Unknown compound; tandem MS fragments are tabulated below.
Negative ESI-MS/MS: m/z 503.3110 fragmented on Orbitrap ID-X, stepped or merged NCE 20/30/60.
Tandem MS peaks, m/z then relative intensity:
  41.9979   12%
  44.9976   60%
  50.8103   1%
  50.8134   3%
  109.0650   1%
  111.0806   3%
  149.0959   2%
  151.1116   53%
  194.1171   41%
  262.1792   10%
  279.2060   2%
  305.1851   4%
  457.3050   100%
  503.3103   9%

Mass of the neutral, [M+HCOO]- basis: 503.3110 - 44.9982 = 458.3128 Da
Formula: C27H42N2O4, -3.6 ppm, RDBE 8 (one of 25 candidates at 5 ppm).
Explained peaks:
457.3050 C27H41N2O4-, loss of formic acid from the adduct (CH2O2)
262.1792 C16H24NO2-, loss of C12H19NO4
194.1171 C11H16NO2-, loss of C17H27NO4
151.1116 C10H15O-, loss of C18H28N2O5
41.9979 CNO-, loss of C27H43NO5; cyanate
What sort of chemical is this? Prenol lipids / Monoterpenoids
All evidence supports C27H42N2O4 with the connectivity CC12CCC(C(=O)NCCCCCNC(=O)C34CCC(C)(C(=O)C3)C4(C)C)(CC1=O)C2(C)C.
